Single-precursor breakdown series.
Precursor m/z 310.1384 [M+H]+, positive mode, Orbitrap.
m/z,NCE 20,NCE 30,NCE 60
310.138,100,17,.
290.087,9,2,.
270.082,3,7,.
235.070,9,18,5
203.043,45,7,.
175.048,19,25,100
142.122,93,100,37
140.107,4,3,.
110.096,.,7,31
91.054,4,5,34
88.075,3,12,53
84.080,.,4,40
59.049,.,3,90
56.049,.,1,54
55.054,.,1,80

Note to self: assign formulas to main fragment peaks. 235.070 C12H12FN2S+, 142.122 C8H16NO+, 110.096 C7H12N+, 91.054 C7H7+, 88.075 C4H10NO+, 84.080 C5H10N+, 59.049 C3H7O+, 56.049 C3H6N+
Best-fit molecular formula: C15H20FN3OS
Structure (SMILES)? COCCN1CCC(Nc2nc3cccc(F)c3s2)CC1
